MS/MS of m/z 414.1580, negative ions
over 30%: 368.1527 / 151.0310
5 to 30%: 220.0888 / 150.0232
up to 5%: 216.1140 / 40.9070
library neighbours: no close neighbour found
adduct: [M+HCOO]-
formula: C19H20FN5O2
smiles: n1[nH]c2c(c1C(=O)N1CCC(Nc3nc4c(F)cccc4o3)C1)CCCC2
instrument: Orbitrap ID-X, MSn scans merged into one pseudo-MS2
collision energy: stepped or merged NCE 15/20/40/60
